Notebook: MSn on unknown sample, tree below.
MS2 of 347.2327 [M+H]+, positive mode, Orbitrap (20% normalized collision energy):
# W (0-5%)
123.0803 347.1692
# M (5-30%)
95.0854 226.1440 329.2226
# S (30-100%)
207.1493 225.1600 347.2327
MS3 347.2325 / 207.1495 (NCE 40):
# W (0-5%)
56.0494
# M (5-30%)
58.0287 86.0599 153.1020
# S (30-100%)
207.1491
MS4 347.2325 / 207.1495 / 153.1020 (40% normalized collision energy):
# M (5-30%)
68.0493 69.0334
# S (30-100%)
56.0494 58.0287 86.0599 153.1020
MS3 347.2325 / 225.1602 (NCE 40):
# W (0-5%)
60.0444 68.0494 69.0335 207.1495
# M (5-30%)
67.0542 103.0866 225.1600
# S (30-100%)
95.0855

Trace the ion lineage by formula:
C20H31N2O3+, minus C8H12O2 gives C12H19N2O+, minus C4H6 gives C8H13N2O+
C20H31N2O3+, minus C8H10O gives C12H21N2O2+
1. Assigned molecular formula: C20H30N2O3
2. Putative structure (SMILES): O=C(NC1COCC1NC(=O)C1CCC=CCC1)C1CCC=CCC1
